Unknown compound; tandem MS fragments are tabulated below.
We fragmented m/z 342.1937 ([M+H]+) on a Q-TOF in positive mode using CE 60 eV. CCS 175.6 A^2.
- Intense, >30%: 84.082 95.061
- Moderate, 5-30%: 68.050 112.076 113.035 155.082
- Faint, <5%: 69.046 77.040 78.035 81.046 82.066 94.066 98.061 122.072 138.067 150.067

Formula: C18H23N5O2
Smiles: CN(C(=O)NCCc1cn[nH]c1)C1CCCN(c2ccccc2)C1=O
